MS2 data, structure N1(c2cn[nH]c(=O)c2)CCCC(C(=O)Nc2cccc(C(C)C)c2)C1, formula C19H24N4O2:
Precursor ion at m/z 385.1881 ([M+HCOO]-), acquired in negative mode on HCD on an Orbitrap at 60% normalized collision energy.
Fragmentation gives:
tall: 134.0967 136.0508
medium: 41.9980 44.9977 83.0244 109.0401 178.0976 245.1649
